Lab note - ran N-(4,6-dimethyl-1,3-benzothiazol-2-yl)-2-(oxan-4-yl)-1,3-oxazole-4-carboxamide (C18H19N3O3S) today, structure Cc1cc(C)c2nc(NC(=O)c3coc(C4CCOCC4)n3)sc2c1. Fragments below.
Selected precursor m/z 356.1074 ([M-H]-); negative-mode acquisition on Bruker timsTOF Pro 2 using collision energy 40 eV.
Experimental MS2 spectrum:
152.0721 8 [C8H10NO2-] | 162.0384 51 [C9H8NS-] | 176.0415 3 [C9H8N2S-] | 177.0494 27 [C9H9N2S-] | 201.0486 9 | 215.0522 100 | 238.0985 7 | 243.0481 9 | 254.0755 3 [C14H12N3S-] | 256.0562 4 [C13H10N3OS-] | 266.1302 5 | 267.1384 3 | 271.0423 3 | 295.1324 11 | 299.1101 67 [C16H17N3OS-] | 312.1185 4 [C17H18N3OS-] | 313.0884 5 | 313.1012 5 [C17H17N2O2S-] | 328.1133 20 [C17H18N3O2S-] | 356.1070 75 [C18H18N3O3S-]
